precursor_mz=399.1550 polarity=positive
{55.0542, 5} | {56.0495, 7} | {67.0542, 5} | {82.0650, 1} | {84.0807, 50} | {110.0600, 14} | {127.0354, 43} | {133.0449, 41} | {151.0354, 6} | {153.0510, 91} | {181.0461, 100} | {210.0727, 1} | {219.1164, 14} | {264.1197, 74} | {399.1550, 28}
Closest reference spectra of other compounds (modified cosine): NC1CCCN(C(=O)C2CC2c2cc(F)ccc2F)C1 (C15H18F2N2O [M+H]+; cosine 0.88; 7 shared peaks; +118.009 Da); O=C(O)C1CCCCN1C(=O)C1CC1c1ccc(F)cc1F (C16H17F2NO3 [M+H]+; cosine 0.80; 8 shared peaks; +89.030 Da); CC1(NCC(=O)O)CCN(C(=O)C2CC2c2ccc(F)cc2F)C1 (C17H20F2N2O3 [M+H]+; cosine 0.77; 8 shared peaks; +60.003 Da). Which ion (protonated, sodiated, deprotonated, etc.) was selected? [M+H]+. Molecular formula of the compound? C19H24F2N2O3S. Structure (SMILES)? O=C(C1CC1c1c(F)cccc1F)N1CCC(N2CCS(=O)(=O)CC2)CC1. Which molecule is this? 4-{1-[2-(2,6-difluorophenyl)cyclopropanecarbonyl]piperidin-4-yl}-1lambda6-thiomorpholine-1,1-dione. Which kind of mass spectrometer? Orbitrap ID-X. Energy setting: stepped or merged NCE 20/30/60.
